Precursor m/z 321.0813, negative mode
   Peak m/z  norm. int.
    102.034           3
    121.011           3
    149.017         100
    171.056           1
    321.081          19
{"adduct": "[M-H]-", "formula": "C17H14N4OS", "fragments": "149.017 C7H5N2S-", "smiles": "n1(CCNC(=O)c2cccc(C#N)c2)ccc(-c2cccs2)n1", "instrument": "Orbitrap ID-X", "collision_energy": "stepped or merged NCE 20/30/60"}
